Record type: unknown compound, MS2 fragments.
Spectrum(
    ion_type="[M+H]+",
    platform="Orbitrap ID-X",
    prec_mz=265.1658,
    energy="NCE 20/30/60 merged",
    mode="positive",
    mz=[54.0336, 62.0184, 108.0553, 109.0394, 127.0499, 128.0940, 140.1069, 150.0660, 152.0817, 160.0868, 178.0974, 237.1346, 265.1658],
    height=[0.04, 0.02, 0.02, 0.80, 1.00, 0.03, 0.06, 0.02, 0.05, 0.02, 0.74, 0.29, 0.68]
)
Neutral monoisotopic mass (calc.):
264.1586
What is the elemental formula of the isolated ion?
C13H21N4O2+
Can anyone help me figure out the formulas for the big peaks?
237.1346 C11H17N4O2+; 178.0974 C9H12N3O+; 109.0394 C5H5N2O+
Annotation, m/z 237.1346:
C11H17N4O2+
Which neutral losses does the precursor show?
C2H4 (ethylene) to 237.1346; C4H9NO (morpholine) to 178.0974
Based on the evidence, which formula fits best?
C13H20N4O2
RDBE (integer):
6
Structural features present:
amide; tertiary amine; morpholine; pyrrolidine; pyrazole
Which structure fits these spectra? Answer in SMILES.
Cn1ccc(C(=O)N2CCC(N3CCOCC3)C2)n1
